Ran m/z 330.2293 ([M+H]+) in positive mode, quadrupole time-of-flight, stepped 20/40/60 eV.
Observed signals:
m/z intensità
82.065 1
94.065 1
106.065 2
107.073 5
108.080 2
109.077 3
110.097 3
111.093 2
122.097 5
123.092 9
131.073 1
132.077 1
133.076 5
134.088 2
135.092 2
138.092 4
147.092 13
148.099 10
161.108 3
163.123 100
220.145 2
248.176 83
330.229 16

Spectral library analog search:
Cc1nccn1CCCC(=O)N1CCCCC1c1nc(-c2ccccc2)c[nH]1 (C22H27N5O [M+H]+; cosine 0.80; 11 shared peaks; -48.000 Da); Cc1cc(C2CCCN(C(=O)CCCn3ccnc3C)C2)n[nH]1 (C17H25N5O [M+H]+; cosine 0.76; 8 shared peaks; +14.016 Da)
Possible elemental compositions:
C18H27N5O (+1.4 ppm), C18H35NS2 (+2.8 ppm), C16H32N3O2P (-3.6 ppm), C17H31NO5 (+5.5 ppm); 11 CHNOPSFCl formulas within 10 ppm
Which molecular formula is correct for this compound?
C18H27N5O
Note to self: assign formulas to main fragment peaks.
248.176 C14H22N3O+, 163.123 C10H15N2+, 148.099 C9H12N2+, 147.092 C9H11N2+, 123.092 C7H11N2+
Which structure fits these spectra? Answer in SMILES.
Cc1nn(C)c(C)c1C1CCCN1C(=O)CCCn1ccnc1C
